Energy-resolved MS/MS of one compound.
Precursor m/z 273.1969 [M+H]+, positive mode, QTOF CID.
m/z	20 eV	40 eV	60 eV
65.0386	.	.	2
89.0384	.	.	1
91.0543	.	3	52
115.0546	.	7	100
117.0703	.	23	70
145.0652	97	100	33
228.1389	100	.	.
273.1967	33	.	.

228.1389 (C15H18NO+) rules the low-energy spectrum, and 115.0546 (C9H7+) rules the high-energy one.
formula: C17H24N2O
smiles: CN(C)C(CNC(=O)c1ccc2c(c1)CCC2)C1CC1
